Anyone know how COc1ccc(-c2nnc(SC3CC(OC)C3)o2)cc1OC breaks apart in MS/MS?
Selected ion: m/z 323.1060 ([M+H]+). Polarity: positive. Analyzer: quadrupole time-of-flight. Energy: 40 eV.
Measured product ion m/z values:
S > 30 %: m/z 85.0658, 163.0636, 165.0549
M 5–30 %: m/z 137.0603, 138.0678, 148.0403, 152.0178, 165.0251, 180.0117, 181.0198, 195.0352, 196.0430, 239.0509
W ≤ 5 %: m/z 109.0657, 181.0745, 194.0277
